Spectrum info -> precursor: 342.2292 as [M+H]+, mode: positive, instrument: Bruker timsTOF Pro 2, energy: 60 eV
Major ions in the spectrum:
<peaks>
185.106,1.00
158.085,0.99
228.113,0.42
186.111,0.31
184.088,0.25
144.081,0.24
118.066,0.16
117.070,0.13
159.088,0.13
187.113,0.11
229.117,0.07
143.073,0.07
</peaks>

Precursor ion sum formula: C19H28N5O+. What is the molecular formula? C19H27N5O. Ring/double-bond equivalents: 9. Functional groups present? tertiary amine, urea, benzene ring, piperidine, imidazole. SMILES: Cc1nccn1-c1ccc(C(C)NC(=O)NC2CCN(C)CC2)cc1.
